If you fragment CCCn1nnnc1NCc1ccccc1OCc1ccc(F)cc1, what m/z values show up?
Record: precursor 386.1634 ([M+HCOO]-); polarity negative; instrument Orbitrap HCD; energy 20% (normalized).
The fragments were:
| m/z | rel. int. |
|---|---|
| 340.158 | 999 |
| 44.998 | 810 |
| 42.009 | 360 |
